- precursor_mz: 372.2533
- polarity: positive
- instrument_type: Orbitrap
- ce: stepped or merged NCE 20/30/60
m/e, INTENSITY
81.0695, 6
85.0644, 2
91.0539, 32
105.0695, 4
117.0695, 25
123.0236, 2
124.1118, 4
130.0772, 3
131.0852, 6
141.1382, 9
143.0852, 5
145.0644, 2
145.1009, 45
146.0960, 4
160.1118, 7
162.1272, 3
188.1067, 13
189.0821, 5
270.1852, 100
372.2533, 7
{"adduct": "[M+H]+", "neutral_mass": "371.2460", "precursor_ion": "C23H34NO3+", "fragments": "270.1852 C18H24NO+, 188.1067 C12H14NO+, 160.1118 C11H14N+, 145.1009 C11H13+, 131.0852 C10H11+, 117.0695 C9H9+, 91.0539 C7H7+, 81.0695 C6H9+", "diagnostic_ions": "91.0539 = benzyl/tropylium", "formula": "C23H33NO3", "groups": "amide; benzene ring; piperidine", "smiles": "O=C(C1CCC(OCC2CCCO2)CC1)N1CCC(c2ccccc2)CC1"}
